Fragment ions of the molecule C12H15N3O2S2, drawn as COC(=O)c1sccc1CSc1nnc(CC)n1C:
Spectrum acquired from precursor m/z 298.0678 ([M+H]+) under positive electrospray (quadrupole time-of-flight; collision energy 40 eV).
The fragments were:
m/e|Abund
97.0110|0.06
125.0060|1.00
127.0018|0.05
155.0167|0.37
157.0131|0.02
Collision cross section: 162.7
